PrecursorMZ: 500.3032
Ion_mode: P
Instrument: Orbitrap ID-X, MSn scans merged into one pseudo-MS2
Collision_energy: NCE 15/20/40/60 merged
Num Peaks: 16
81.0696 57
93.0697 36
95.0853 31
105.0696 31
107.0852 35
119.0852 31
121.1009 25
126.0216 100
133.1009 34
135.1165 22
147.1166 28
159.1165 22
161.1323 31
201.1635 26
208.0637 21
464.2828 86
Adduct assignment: [M+H]+
State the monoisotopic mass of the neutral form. 499.2968
Candidate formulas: C18H40F2N9O3P (-0.1 ppm), C26H45NO6S (-1.7 ppm), C23H42F4N3O2P (+1.7 ppm), C19H43ClFN9OS (-4.9 ppm); 53 CHNOPSFCl formulas within 5 ppm
Assigned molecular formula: C26H45NO6S
Which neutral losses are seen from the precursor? H4O2 (two waters) to 464.2828
Assigned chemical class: Lipids and lipid-like molecules > Steroids and steroid derivatives > Bile acids, alcohols and derivatives
Biosynthetic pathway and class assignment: Terpenoids; Steroids
Structure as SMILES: O=C(CCC(C)C1CCC2C3CCC4CC(O)CCC4(C)C3CC(O)C12C)NCCS(=O)(=O)O
Identify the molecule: Taurodeoxycholic acid
